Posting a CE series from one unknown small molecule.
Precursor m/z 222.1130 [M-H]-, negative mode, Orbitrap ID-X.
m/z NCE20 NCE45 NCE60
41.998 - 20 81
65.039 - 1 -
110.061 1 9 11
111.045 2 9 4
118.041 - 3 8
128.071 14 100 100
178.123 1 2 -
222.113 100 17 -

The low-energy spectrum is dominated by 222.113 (C12H16NO3-), the high-energy spectrum by 128.071 (C6H10NO2-).
{"fragments": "128.071 C6H10NO2-, 110.061 C6H8NO-, 41.998 CNO-", "formula": "C12H17NO3", "smiles": "C1(NC(=O)C2CC=CC2)CCC(C(=O)O)C1"}
